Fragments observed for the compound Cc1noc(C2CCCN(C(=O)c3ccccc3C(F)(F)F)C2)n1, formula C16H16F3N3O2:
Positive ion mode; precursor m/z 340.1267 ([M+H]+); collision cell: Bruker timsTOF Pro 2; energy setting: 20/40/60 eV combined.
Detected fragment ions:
above 30% of base peak: [145.0269, 173.0219, 340.1272]
5-30%: [320.1206]
below 5%: [95.0297, 151.0872]
Ion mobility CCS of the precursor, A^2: 163.7
